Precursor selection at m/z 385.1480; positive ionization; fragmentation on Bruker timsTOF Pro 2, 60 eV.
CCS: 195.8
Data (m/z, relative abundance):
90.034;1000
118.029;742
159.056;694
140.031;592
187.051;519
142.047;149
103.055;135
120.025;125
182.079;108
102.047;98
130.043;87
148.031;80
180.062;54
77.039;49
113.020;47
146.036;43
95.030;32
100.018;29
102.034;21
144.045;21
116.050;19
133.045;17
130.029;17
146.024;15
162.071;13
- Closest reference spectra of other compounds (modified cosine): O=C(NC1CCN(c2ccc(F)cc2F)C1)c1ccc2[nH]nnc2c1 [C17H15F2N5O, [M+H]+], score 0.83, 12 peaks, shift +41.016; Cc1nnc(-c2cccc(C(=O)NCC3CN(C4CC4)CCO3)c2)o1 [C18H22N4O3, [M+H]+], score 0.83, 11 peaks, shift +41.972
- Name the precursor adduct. [M+H]+
- State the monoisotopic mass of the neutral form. 384.1398
- Which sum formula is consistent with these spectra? C20H18F2N4O2
- Assign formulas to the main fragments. 187.051 C10H7N2O2+; 142.047 C7H6F2N+; 140.031 C7H4F2N+; 118.029 C7H4NO+; 90.034 C6H4N+
- Anything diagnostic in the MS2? 77.039 = phenyl
- What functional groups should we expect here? amide; aniline nitrogen; benzene ring; pyrrolidine; aryl fluoride
- Candidate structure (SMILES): Cc1nnc(-c2cccc(C(=O)NC3CCN(c4c(F)cccc4F)C3)c2)o1
